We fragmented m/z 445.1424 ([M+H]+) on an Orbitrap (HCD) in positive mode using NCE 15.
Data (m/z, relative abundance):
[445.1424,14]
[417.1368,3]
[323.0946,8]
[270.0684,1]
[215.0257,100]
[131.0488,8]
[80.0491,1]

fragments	215.0257 C13H8ClO+; 131.0488 C9H7O+
formula	C25H21ClN4O2
groups	amide; benzene ring; aryl chloride
smiles	O=C(c1ccc(-c2cccc(Cl)c2)cc1)N1CC(n2cc(COc3ccccc3)nn2)C1
